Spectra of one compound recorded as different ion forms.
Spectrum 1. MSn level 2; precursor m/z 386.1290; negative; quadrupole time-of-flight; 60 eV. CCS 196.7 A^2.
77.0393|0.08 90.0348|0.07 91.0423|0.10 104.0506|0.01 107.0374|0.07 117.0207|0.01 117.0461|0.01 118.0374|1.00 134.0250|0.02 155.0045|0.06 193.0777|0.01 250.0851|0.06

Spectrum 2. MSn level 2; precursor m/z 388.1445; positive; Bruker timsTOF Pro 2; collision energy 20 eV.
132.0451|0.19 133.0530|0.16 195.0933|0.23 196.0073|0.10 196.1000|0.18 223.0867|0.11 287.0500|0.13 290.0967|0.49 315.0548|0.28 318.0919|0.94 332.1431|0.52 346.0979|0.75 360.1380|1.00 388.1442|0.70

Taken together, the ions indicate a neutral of 387.1363 from 386.1290 as [M-H]-, 387.1372 from 388.1445 as [M+H]+.
1. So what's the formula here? C18H21N5O3S
2. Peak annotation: from the [M-H]- precursor, 91.0423 C6H5N-, 90.0348 C6H4N-, 77.0393 C6H5-
3. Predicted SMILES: CC(C)N(C)S(=O)(=O)c1ccc(NC(=O)Cn2nnc3ccccc32)cc1
